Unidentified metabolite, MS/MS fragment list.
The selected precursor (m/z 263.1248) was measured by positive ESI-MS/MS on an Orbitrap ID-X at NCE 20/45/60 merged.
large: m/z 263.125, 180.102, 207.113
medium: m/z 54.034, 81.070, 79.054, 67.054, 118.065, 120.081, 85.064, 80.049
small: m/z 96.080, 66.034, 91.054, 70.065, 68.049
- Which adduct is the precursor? [M+H]+
- What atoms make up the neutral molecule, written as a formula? C11H14N6O2
- Give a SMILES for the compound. n1nnc2ccc(N3CCCC(CC(=O)O)C3)nn12
